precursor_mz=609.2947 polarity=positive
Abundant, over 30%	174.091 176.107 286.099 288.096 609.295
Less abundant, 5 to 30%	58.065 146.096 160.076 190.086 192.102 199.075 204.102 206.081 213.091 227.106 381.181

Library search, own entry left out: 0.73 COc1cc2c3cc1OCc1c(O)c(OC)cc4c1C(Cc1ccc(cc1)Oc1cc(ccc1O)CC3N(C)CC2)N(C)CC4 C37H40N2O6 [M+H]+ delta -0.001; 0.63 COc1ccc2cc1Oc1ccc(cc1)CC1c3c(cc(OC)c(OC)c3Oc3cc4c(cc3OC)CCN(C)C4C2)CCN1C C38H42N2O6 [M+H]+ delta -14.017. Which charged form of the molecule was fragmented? [M+H]+. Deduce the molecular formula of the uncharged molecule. C37H40N2O6. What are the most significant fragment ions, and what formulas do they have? 58.065 C3H8N+. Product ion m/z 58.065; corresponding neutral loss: C34H33NO6. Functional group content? phenol; methoxy; tertiary amine; benzene ring. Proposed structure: COc1cc2c3cc1Oc1c(OC)c(OC)cc4c1C(Cc1ccc(O)c(c1)Oc1ccc(cc1)CC3N(C)CC2)N(C)CC4. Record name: Berbamine. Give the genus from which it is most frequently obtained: Berberis. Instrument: Orbitrap ID-X. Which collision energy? NCE 20/45/60 merged.
